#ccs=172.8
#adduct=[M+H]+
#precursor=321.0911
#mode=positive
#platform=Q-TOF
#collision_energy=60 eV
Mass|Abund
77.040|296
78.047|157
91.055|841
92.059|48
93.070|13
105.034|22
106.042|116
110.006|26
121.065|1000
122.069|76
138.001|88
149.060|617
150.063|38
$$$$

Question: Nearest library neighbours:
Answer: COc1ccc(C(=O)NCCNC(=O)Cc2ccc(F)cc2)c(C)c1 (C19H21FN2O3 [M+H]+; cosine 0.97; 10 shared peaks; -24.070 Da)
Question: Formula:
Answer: C15H16N2O4S
Question: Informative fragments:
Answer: 105.034 = benzoyl, 77.040 = phenyl
Question: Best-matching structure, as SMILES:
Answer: COc1ccc(C(=O)NCCc2nc(C(=O)O)cs2)c(C)c1
